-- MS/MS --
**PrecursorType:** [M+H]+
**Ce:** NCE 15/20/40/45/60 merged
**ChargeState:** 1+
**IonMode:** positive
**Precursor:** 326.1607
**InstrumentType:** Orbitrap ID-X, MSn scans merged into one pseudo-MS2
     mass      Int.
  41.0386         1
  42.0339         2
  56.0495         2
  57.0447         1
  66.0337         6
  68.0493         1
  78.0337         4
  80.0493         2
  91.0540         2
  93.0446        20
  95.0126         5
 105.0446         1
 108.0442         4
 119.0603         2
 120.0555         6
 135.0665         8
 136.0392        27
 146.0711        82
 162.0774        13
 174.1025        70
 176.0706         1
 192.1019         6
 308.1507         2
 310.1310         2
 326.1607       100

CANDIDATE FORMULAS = C17H27NOS2 (+0.1 ppm), C17H19N5O2 (-1.4 ppm), C9H21ClFN9O (-2.3 ppm), C14H25F2NO3S (+3.4 ppm), C10H24FN7S2 (+4.8 ppm); 16 CHNOPSFCl formulas within 5 ppm
FORMULA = C17H19N5O2
FRAGMENTS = 174.1025 C10H12N3+; 146.0711 C8H8N3+; 136.0392 C7H6NO2+; 120.0555 C6H6N3+; 108.0442 C6H6NO+; 93.0446 C5H5N2+; 78.0337 C5H4N+; 66.0337 C4H4N+
SMILES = CCn1c(CCNC(=O)c2ccc(OC)nc2)nc2cccnc21
